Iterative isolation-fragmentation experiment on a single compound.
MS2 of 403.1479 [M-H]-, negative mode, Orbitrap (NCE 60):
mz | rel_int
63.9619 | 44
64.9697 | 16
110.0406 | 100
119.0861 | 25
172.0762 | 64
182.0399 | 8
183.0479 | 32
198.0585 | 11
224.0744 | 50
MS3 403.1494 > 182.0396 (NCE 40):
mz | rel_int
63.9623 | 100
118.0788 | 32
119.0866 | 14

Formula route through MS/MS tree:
C21H24FN2O3S- -(C12H14FN2O)-> C9H10O2S-
1. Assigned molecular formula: C21H25FN2O3S
2. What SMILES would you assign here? Cc1cc(C)c(S(=O)(=O)N2CCCC(C(=O)Nc3ccccc3F)C2)c(C)c1
